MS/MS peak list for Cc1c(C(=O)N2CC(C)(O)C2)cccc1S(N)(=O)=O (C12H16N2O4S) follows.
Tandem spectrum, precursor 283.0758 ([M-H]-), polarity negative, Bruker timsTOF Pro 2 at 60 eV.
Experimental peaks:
61.9706 6
63.9621 12
77.9654 60
78.9736 100
79.9809 66
129.0344 7
130.0292 21
144.0459 32
146.0603 6
169.0191 11
170.0284 5
188.0722 5
CCS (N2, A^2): 167.4
